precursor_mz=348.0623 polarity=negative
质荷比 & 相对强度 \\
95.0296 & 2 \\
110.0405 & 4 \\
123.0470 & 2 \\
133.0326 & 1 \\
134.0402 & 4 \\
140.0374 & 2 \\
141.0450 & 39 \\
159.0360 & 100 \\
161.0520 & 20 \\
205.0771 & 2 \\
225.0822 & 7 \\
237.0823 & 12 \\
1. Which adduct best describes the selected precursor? [M-H]-
2. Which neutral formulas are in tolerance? C16H13F2N3O2S (-0.2 ppm), C16H16FN3OS2 (-6.6 ppm), C13H15Cl2F2N5 (+6.6 ppm); 107 CHNOPSFCl formulas within 10 ppm
3. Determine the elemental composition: C16H13F2N3O2S
4. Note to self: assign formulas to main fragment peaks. 161.0520 C9H6FN2-; 159.0360 C9H4FN2-; 141.0450 C9H5N2-; 110.0405 C6H5FN-
5. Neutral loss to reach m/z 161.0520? C7H6FNO2S
6. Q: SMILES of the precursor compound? c1ccc(F)c(-n2cc(S(=O)(=O)Nc3cc(C)ccc3F)cn2)c1
7. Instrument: Bruker timsTOF Pro 2
8. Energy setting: 40 eV
9. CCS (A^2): 191.2
